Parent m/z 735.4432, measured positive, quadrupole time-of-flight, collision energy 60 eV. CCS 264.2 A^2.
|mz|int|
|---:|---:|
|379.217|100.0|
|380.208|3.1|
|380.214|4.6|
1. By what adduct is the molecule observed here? [2M+Na]+
2. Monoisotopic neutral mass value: 356.2275
3. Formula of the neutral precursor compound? C19H30F2N2O2
